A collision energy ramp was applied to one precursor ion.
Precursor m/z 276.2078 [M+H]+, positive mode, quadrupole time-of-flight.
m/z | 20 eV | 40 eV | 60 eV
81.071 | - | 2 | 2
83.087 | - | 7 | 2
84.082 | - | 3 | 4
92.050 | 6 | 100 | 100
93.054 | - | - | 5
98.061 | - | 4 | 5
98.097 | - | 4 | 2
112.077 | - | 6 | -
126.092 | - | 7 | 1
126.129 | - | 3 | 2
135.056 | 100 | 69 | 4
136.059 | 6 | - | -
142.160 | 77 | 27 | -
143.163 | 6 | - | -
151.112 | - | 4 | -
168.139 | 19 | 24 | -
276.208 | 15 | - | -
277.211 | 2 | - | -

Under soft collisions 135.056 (C7H7N2O+) leads; under hard collisions 92.050 (C6H6N+) leads.
fragments: 168.139 C10H18NO+, 142.160 C9H20N+, 135.056 C7H7N2O+, 92.050 C6H6N+
formula: C16H25N3O
smiles: C(NC(=O)N1CCCC1CC(C)(C)C)c1ccccn1
